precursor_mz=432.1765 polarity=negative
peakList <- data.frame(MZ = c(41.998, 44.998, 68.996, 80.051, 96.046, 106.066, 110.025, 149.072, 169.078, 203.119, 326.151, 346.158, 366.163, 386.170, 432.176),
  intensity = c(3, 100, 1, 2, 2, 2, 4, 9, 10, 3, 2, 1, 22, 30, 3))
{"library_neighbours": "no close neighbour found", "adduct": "[M+HCOO]-", "formula": "C18H24F3N3O3", "precursor_ion": "C19H25F3N3O5-", "fragments": "386.170 C18H23F3N3O3-; 366.163 C18H22F2N3O3-; 169.078 C8H10FN2O-", "groups": "amide, tertiary amine, piperidine, furan, trifluoromethyl", "smiles": "O=C(NC1CCN(C(=O)c2ccoc2)CC1)C1CCCN(CC(F)(F)F)C1", "instrument": "Orbitrap ID-X, MSn scans merged into one pseudo-MS2", "collision_energy": "NCE 15/20/40/60 merged"}
